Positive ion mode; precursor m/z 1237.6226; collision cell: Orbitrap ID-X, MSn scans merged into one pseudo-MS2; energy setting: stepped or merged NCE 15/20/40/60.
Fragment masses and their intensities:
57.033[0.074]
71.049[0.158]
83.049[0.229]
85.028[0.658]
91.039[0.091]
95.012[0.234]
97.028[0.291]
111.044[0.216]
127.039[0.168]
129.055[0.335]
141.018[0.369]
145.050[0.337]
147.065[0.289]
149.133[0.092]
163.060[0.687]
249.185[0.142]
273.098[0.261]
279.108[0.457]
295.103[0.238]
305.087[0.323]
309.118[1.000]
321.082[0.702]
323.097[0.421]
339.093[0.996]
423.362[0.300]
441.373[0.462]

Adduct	[M+H]+
Formula	C59H96O27
Name	Primulic acid 2
Smiles	CC1OC(OC2C(OC3C(O)C(C(=O)O)OC(OC4CCC5(C)C(CCC6(C)C5CCC57OCC8(CCC(C)(C)CC85)C(O)CC67C)C4(C)C)C3OC3OC(CO)C(OC4OCC(O)C(O)C4O)C(O)C3O)OC(CO)C(O)C2O)C(O)C(O)C1O
